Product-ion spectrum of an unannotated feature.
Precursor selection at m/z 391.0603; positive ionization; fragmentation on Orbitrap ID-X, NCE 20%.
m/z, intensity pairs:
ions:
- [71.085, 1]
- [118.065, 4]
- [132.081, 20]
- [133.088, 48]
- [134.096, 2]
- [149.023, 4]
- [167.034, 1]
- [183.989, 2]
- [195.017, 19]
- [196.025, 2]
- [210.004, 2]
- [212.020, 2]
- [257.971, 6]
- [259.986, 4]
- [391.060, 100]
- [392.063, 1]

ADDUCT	[M+H]+
NEUTRAL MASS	390.0530
PRECURSOR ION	C18H19N2O2S3+
FRAGMENTS	259.986 C9H10NO2S3+; 257.971 C9H8NO2S3+; 195.017 C9H9NS2+; 133.088 C9H11N+; 132.081 C9H10N+; 118.065 C8H8N+
FORMULA	C18H18N2O2S3
RDBE	11
CLASS	Indoles and derivatives
GROUPS	aniline nitrogen; sulfonamide; benzene ring; thiophene; thiazole
SMILES	Cc1csc(-c2cc(S(=O)(=O)N3c4ccccc4CC3C)c(C)s2)n1
